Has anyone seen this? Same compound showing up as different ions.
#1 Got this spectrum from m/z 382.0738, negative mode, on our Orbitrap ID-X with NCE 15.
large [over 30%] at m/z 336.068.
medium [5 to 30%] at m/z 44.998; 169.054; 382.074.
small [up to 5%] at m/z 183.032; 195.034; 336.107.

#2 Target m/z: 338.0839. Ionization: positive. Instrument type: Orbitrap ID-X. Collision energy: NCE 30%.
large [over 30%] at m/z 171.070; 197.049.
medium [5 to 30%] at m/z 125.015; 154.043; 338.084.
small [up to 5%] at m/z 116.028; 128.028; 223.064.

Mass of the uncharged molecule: 337.0756 from 382.0738 as [M+HCOO]-, 337.0766 from 338.0839 as [M+H]+.
Empirical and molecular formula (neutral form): C14H16ClN5OS. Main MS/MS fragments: from the [M+HCOO]- precursor, 336.068 C14H15ClN5OS-; 169.054 C8H10ClN2-. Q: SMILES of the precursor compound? Cc1nnc(N2CC(NC(=O)NCc3ccc(Cl)cc3)C2)s1.
